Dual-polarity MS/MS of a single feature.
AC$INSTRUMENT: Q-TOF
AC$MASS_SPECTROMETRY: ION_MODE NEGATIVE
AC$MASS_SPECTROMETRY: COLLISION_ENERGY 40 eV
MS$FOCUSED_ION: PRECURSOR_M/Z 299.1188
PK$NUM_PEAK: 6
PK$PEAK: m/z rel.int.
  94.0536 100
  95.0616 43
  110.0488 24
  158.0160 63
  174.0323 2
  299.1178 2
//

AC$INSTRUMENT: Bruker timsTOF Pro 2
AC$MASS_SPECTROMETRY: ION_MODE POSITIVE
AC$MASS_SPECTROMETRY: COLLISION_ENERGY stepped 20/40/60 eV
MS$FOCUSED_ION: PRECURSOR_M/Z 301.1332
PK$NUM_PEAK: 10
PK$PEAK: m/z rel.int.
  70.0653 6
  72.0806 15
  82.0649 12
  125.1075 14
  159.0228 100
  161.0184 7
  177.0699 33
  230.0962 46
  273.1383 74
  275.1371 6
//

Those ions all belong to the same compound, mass 300.1261 from 299.1188 as [M-H]-; 300.1259 from 301.1332 as [M+H]+.
FORMULA	C12H20N4O3S
FRAGMENTS	from the [M+H]+ precursor, 273.1383 C11H21N4O2S+; 230.0962 C9H16N3O2S+; 177.0699 C6H13N2O2S+; 159.0228 C5H7N2O2S+; 72.0806 C4H10N+
SMILES	CCC1C(=O)NCCCN1S(=O)(=O)c1c(C)n[nH]c1C
